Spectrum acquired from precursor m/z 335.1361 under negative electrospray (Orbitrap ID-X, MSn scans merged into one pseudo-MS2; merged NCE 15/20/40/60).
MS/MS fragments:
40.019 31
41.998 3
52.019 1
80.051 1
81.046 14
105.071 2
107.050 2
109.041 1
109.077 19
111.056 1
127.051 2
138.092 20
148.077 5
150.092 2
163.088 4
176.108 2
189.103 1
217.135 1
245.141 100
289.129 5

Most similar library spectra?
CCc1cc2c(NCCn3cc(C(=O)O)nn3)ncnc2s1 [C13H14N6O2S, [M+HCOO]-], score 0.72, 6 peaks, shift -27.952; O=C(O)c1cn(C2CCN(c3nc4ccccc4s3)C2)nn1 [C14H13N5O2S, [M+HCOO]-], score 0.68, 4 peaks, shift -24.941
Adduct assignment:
[M+HCOO]-
Identify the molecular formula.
C14H18N4O3
Which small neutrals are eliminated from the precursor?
CH2O2 (formic acid from the adduct) to 289.129
Structure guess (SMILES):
O=C(O)c1cn(C2CCN(C(=O)C3CC=CCC3)C2)nn1
Name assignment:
1-[1-(cyclohex-3-ene-1-carbonyl)pyrrolidin-3-yl]-1H-1,2,3-triazole-4-carboxylic acid
